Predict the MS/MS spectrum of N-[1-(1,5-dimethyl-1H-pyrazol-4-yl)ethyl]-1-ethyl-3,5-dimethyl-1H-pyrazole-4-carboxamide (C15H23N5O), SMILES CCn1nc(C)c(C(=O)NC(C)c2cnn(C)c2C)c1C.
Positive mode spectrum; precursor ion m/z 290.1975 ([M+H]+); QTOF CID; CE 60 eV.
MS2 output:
- Intense: 97.077 [C5H9N2+] 123.056 [C6H7N2O+] 123.092 [C7H11N2+]
- Moderate: 80.050 [C5H6N+] 81.058 82.066 95.061 [C5H7N2+] 107.061 [C6H7N2+] 108.069 [C6H8N2+] 125.108 [C7H13N2+] 151.088 [C8H11N2O+]
- Faint: 82.029 94.066 [C6H8N+] 96.081 121.077 [C7H9N2+] 122.048
